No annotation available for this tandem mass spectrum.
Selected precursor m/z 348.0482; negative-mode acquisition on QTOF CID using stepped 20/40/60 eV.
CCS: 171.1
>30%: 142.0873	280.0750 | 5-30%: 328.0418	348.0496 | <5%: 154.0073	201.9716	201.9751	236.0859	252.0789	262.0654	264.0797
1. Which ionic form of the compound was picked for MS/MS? [M-H]-
2. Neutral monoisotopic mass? 349.0551
3. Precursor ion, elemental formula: C14H16ClFNO4S-
4. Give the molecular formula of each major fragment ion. 328.0418 C14H15ClNO4S-, 142.0873 C7H12NO2-
5. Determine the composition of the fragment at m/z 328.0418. C14H15ClNO4S-
6. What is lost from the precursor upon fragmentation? FH (hydrogen fluoride) to 328.0418
7. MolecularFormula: C14H17ClFNO4S
8. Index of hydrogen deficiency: 6
9. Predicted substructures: carboxylic acid, sulfonamide, benzene ring, piperidine, aryl fluoride, aryl chloride
10. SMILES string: O=C(O)CC1CCCN(S(=O)(=O)Cc2c(F)cccc2Cl)C1
11. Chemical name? 2-{1-[(2-chloro-6-fluorophenyl)methanesulfonyl]piperidin-3-yl}acetic acid
